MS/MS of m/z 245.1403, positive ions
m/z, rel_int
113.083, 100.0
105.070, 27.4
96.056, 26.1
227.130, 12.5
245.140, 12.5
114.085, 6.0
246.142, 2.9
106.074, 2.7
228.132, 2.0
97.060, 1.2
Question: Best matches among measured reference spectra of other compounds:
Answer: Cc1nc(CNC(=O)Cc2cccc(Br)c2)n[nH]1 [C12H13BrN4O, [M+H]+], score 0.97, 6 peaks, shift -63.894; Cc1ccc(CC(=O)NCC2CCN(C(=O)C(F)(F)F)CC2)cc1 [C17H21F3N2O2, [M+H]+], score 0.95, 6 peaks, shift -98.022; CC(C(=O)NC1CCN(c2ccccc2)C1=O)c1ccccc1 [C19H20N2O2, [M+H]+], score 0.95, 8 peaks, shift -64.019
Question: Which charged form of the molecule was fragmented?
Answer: [M+H]+
Question: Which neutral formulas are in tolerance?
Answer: C13H16N4O (+2.5 ppm), C12H21ClN2O (-5.0 ppm), C8H16F4N4 (+7.8 ppm); 9 CHNOPSFCl formulas within 10 ppm
Question: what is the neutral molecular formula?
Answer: C13H16N4O
Question: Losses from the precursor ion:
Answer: H2O (water) to 227.130
Question: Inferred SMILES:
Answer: Cc1cccc(CC(=O)NCc2n[nH]c(C)n2)c1
Question: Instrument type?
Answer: Bruker timsTOF Pro 2
Question: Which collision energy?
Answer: 20 eV
Question: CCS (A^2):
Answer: 160.4
